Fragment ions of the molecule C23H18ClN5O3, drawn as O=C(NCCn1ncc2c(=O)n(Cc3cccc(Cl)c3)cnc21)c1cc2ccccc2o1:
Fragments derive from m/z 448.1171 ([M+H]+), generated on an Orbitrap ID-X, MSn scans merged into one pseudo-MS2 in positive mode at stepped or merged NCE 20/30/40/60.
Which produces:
peak_mz:
63.0229 89.0385 125.0151 145.0283 188.0706 287.0698 448.1173
height:
0.102 0.675 0.055 1.000 0.985 0.030 0.148
